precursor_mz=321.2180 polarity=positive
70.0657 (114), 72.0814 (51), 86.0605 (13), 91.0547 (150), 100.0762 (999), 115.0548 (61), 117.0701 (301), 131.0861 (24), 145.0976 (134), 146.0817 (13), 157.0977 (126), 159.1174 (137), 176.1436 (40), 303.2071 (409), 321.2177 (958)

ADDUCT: [M+H]+
FORMULA: C18H28N2O3
SMILES: CC(O)C(C)(CNC(=O)C1CN(C)CCO1)Cc1ccccc1
INSTRUMENT: Bruker timsTOF Pro 2
COLLISION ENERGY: 20/40/60 eV combined
CCS: 183.2
